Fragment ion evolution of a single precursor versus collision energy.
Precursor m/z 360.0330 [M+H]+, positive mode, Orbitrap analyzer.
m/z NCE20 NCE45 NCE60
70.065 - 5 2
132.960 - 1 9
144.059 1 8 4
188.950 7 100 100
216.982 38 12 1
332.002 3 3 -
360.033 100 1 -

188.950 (C7H3Cl2O2+) becomes the base peak at high energy, while 360.033 (C14H16Cl2N3O2S+) holds that role at low energy.
{"formula": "C14H15Cl2N3O2S", "smiles": "CCOc1c(Cl)cc(C(=O)Nc2nnc(C(C)C)s2)cc1Cl"}
